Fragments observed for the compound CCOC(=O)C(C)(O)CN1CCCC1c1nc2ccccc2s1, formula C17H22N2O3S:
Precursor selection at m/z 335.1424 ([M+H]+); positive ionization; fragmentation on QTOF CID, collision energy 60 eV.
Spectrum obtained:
strong (>30%): 172.0976 [C8H14NO3+] 126.0922 [C7H12NO+]
medium (5-30%): 200.1288 [C10H18NO3+] 154.0873 [C8H12NO2+] 83.0734 [C5H9N+] 82.0656 [C5H8N+]
CCS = 173.8
